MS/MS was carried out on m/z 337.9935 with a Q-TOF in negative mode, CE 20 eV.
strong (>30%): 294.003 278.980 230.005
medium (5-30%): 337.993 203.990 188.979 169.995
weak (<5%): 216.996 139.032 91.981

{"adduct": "[M-H]-", "formula": "C11H14ClNO5S2", "fragments": "294.003 C10H13ClNO3S2-, 278.980 C9H10ClNO3S2-, 230.005 C9H9ClNO2S-", "neutral_losses": "CO2 (carbon dioxide) to 294.003", "smiles": "Cc1c(C(=O)O)cc(Cl)cc1S(=O)(=O)NCC[S+](C)[O-]"}
